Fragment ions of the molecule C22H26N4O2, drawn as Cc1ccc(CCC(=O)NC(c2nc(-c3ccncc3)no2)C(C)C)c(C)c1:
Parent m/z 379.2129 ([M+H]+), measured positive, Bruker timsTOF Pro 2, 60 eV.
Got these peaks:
+++ (over 30%): [121.040 [C6H5N2O+]	119.086 [C9H11+]	105.046 [C6H5N2+]]
++ (5 to 30%): [148.051 [C7H6N3O+]	120.056 [C6H6N3+]	91.055 [C7H7+]]
+ (up to 5%): [175.062 [C8H7N4O+]	133.102 [C10H13+]	117.070 [C9H9+]	79.043 [C5H5N+]	78.035 [C5H4N+]]
CCS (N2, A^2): 199.2
